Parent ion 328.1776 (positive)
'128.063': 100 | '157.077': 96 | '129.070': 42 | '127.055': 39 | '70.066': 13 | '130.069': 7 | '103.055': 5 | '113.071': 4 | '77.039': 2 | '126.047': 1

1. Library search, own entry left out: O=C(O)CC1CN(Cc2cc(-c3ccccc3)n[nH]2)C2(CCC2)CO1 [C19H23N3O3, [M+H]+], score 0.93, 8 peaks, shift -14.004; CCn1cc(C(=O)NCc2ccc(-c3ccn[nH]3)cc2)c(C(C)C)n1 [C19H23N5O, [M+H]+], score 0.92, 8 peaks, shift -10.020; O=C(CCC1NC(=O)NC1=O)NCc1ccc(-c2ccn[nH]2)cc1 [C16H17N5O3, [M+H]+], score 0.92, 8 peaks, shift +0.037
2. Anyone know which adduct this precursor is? [M+H]+
3. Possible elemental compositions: C17H21N5O2 (+2.4 ppm), C15H31Cl2NO2 (-8.7 ppm), C11H26ClN5O4 (+9.1 ppm), C15H20F3N5 (+9.9 ppm); 31 CHNOPSFCl formulas within 10 ppm
4. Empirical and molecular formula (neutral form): C17H21N5O2
5. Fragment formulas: 157.077 C10H9N2+, 113.071 C5H9N2O+, 70.066 C4H8N+
6. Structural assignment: CN(Cc1cc(-c2ccccc2)[nH]n1)C(=O)C1CCCN1C(N)=O
7. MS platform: Bruker timsTOF Pro 2
8. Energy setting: 60 eV
9. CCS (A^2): 177.4
